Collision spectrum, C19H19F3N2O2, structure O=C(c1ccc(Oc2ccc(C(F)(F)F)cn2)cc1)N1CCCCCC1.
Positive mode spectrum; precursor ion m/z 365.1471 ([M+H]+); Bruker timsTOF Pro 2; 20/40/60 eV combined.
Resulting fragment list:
strong (>30%): 238.0479 [C12H7F3NO+] 266.0426 [C13H7F3NO2+] 365.1478 [C19H20F3N2O2+]
medium (5-30%): 218.0414 [C12H6F2NO+]
weak (<5%): 141.0580
